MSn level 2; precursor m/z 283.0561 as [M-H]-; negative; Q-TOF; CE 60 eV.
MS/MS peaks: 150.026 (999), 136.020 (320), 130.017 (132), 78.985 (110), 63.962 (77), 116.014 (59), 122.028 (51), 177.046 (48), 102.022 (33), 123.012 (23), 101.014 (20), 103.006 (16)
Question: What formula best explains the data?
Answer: C12H13FN2O3S
Question: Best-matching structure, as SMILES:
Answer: CC1CS(=O)(=O)CC1Nc1nc2ccc(F)cc2o1
